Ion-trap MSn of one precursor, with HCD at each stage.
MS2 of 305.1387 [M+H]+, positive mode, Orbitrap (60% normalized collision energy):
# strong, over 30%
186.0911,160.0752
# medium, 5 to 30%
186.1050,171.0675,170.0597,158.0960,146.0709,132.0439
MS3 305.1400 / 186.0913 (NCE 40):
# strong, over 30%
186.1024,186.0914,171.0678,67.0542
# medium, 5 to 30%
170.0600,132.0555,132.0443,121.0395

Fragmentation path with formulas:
C18H17N4O+, minus C6H5N3 gives C12H12NO+
1. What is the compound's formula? C18H16N4O
2. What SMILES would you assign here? N#Cc1ccc(N2CCCC(c3nc4ccccc4o3)C2)nc1
